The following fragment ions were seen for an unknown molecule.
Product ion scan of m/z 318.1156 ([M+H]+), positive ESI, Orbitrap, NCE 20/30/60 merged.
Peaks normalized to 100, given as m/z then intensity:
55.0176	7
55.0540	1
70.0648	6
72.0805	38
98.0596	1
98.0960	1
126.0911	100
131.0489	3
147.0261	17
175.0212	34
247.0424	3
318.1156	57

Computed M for [M+H]+: 318.1156 - 1.0073 = 317.1083
formula_candidates=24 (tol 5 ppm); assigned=C17H19NO3S; error=-0.8 ppm; rdbe=9
How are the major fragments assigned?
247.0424 C13H11O3S+, loss of pyrrolidine (C4H9N)
175.0212 C10H7OS+, loss of C7H13NO2
147.0261 C9H7S+, loss of C8H13NO3
126.0911 C7H12NO+, loss of C10H8O2S
72.0805 C4H10N+, loss of C13H10O3S
70.0648 C4H8N+, loss of C13H12O3S; pyrrolinium (proline/pyrrolidine immonium)
55.0176 C3H3O+, loss of C14H17NO2S
Annotation: O=C(CCS(=O)(=O)c1ccc2ccccc2c1)N1CCCC1, C17H19NO3S
Positional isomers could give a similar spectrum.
